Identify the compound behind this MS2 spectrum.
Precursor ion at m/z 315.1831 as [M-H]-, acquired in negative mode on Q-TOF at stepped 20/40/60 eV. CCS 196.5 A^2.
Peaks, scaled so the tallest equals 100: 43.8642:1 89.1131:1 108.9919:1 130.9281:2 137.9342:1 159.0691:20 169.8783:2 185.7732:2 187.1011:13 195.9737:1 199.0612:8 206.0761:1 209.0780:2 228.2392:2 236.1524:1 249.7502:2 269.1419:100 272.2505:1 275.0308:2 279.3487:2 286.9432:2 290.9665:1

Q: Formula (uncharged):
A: C17H24N4O2
Q: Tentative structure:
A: CCOC1CC(O)(CNc2nccn3nc(C4CCC4)cc23)C1
Q: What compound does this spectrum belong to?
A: 1-[({2-cyclobutylpyrazolo[1,5-a]pyrazin-4-yl}amino)methyl]-3-ethoxycyclobutan-1-ol
